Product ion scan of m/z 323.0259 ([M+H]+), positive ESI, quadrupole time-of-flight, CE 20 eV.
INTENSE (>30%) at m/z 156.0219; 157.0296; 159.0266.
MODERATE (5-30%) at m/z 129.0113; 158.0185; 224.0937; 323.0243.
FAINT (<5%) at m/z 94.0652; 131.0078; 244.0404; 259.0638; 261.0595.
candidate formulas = C14H11ClN2O3S (+2.3 ppm), C11H12ClF5OS (-9.7 ppm), C13H8FN2O5P (+9.7 ppm); 109 CHNOPSFCl formulas within 10 ppm
formula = C14H11ClN2O3S
fragments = 156.0219 C7H7ClNO+
smiles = COc1ccc(Cl)c(NS(=O)(=O)c2ccccc2C#N)c1
